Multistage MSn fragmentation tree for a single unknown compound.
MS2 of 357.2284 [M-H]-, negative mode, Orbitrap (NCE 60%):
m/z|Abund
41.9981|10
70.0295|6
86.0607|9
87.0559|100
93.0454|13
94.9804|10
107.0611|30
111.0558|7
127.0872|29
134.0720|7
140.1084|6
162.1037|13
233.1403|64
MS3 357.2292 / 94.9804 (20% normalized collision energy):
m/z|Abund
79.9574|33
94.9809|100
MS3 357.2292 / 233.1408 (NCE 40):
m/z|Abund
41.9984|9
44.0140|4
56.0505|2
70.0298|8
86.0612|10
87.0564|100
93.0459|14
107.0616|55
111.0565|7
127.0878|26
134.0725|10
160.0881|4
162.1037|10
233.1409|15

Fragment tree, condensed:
C20H29N4O2-, minus C8H12O gives C12H17N4O-
{"formula": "C20H30N4O2", "smiles": "CC(NC(=O)CC1CCCCC1)C(=O)NC1CCN(c2ccccn2)C1"}
